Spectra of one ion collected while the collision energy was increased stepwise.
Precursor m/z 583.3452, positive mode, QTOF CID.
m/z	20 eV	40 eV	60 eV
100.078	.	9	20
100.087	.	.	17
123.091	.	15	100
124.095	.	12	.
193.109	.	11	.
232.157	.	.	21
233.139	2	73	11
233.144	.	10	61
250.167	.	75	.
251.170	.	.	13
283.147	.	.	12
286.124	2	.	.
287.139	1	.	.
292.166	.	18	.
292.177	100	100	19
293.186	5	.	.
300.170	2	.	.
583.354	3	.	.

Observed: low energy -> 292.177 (C14H22N5O2+) base peak; high energy -> 123.091 (C7H11N2+) base peak.
What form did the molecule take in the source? [2M+H]+. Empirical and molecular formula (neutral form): C14H21N5O2. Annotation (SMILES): CC(=O)NC(C)(C)c1noc(C(C)c2c(C)n[nH]c2C)n1. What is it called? N-(2-{5-[1-(3,5-dimethyl-1H-pyrazol-4-yl)ethyl]-1,2,4-oxadiazol-3-yl}propan-2-yl)acetamide.
